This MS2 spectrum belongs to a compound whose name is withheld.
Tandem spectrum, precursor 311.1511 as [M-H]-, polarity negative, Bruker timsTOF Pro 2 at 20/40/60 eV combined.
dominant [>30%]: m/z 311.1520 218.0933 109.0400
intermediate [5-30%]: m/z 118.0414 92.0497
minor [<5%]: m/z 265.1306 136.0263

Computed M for [M-H]-: 311.1511 + 1.0073 = 312.1584
Accurate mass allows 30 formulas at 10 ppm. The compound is C17H20N4O2 (-0.8 ppm, 10 rings plus double bonds).
Major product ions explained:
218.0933 C11H12N3O2-, loss of C6H7N
136.0263 C6H4N2O2-, loss of C11H15N2
118.0414 C6H4N3-, loss of C11H15NO2
109.0400 C5H5N2O-, loss of C12H14N2O
92.0497 C6H6N-, loss of C11H13N3O2
Explained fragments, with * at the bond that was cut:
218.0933 *N1CCCCC1C(=O)Nc1ncccc1O
136.0263 *C(=O)Nc1ncccc1O
109.0400 *Nc1ncccc1O
92.0497 *Cc1cccnc1
Result: N-(3-hydroxypyridin-2-yl)-1-[(pyridin-3-yl)methyl]piperidine-2-carboxamide | C17H20N4O2 | O=C(Nc1ncccc1O)C1CCCCN1Cc1cccnc1
